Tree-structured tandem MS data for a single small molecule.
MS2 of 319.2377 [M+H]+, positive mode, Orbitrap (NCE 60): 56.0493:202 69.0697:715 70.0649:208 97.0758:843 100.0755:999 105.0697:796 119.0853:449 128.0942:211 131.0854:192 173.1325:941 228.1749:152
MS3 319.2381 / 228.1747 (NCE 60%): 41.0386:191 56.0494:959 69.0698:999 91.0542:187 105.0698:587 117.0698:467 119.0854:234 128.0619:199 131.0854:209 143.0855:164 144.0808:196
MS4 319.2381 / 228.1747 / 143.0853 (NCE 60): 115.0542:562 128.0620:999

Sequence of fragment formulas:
C19H31N2O2+, minus C3H9NO2 gives C16H22N+, minus C5H11N gives C11H11+
Question: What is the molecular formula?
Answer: C19H30N2O2
Question: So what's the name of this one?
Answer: 1-(4-cyclopentylphenyl)-2-[4-(2-hydroxyethyl)-1-piperazinyl]ethanol
Question: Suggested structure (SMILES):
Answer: OCCN1CCN(CC(O)c2ccc(C3CCCC3)cc2)CC1
